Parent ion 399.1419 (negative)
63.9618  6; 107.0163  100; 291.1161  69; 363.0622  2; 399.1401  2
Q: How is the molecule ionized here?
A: [M-H]-
Q: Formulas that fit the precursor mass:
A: C18H28N2O4S2 (+0.3 ppm), C13H26ClF5N4S (+1.2 ppm), C16H29ClO9 (-2.1 ppm), C18H31ClF2OS2 (+4.7 ppm); 73 CHNOPSFCl formulas within 5 ppm
Q: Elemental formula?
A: C18H28N2O4S2
Q: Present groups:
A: aniline nitrogen; sulfonamide; benzene ring
Q: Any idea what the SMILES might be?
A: CCCS(=O)(=O)N1CCCc2cc(NS(=O)(=O)C3CCCCC3)ccc21
Q: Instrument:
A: Orbitrap ID-X
Q: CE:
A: 15% (normalized)
